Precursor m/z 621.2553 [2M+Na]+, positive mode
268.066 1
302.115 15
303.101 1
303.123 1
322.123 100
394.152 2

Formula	C15H19F2NO3
Instrument	Bruker timsTOF Pro 2
Collision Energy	40 eV
Ccs	238.2
